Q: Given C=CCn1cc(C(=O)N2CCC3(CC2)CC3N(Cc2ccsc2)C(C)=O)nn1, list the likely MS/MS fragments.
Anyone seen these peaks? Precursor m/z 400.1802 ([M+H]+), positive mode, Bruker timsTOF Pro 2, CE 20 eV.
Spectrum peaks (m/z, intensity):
strong (>30%): 400.180
medium (5-30%): 97.011 108.081 358.169 243.124 217.134 302.160 372.174
